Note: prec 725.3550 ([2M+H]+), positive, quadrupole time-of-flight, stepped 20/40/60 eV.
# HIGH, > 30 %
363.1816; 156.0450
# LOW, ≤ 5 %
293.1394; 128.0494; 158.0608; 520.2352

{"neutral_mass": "362.1743", "formula": "C21H22N4O2", "precursor_ion": "C42H45N8O4+", "fragments": "363.1816 C21H23N4O2+; 293.1394 C17H17N4O+; 156.0450 C10H6NO+", "smiles": "CC(C)c1nnc(C23CCC2CCN3C(=O)c2cncc3ccccc23)o1"}
